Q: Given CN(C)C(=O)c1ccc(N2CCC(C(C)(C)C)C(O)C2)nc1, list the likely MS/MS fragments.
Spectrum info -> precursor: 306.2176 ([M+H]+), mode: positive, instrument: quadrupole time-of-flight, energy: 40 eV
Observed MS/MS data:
m/z:135.0562, I:18.6
m/z:149.0717, I:25.7
m/z:161.0721, I:18.0
m/z:166.0982, I:8.4
m/z:178.0983, I:100.0
m/z:187.0875, I:19.3
m/z:192.1134, I:8.5
m/z:204.1141, I:94.5
m/z:218.1300, I:9.1
m/z:231.1371, I:13.4
m/z:260.1766, I:12.3
m/z:288.2081, I:43.0
Collision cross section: 179.7
